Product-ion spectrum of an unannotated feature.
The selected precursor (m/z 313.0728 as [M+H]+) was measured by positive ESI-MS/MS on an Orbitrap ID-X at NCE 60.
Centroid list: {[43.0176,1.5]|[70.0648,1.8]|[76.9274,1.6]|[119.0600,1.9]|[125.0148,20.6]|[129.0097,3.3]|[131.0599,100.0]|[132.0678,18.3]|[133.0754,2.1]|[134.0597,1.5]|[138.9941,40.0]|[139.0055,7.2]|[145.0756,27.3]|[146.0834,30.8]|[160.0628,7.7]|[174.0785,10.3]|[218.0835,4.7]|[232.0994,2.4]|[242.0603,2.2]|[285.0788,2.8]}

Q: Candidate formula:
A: C17H13ClN2O2
Q: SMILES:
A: Cc1nc2ccccc2n(CC(=O)c2ccc(Cl)cc2)c1=O
